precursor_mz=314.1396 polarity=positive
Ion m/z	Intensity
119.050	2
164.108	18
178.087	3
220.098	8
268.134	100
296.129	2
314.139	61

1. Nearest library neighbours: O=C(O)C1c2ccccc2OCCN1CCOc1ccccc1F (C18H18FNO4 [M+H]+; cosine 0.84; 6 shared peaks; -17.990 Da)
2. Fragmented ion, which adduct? [M+H]+
3. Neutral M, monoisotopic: 313.1314
4. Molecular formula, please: C18H19NO4
5. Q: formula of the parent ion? C18H20NO4+
6. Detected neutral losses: CH2O2 (formic acid (or H2O + CO)) to 268.134
7. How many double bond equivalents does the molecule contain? 10
8. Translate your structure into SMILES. O=C(O)C1c2ccccc2OCCN1CCOc1ccccc1
9. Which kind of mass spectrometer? Bruker timsTOF Pro 2
10. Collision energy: 20 eV
